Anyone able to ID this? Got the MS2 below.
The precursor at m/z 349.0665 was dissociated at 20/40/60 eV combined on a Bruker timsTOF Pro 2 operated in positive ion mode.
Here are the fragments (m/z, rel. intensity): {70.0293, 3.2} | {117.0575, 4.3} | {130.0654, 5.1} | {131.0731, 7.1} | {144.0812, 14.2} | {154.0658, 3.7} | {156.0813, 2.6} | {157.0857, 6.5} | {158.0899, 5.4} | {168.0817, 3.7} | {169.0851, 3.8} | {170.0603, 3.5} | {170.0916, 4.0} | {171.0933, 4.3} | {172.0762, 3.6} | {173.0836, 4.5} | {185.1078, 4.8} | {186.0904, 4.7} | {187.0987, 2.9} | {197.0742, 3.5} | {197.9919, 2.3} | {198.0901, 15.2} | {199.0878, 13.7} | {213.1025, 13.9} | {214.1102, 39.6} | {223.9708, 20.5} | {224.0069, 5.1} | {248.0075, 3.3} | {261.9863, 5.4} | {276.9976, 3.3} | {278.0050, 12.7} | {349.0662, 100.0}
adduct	[M+H]+
formula	C15H17BrN4O
name	7-bromo-1-(1-ethyl-1H-1,2,3-triazole-5-carbonyl)-8-methyl-1,2,3,4-tetrahydroquinoline
smiles	c1(C)c(Br)ccc2c1N(C(=O)c1cnnn1CC)CCC2
